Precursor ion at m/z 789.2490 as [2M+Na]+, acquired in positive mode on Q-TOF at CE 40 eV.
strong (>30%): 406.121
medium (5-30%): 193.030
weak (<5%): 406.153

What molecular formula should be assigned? C20H21N3O3S
Any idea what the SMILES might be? Cc1ccc(C)c(S(=O)(=O)C2(c3nc(-c4ccncc4)no3)CCCC2)c1
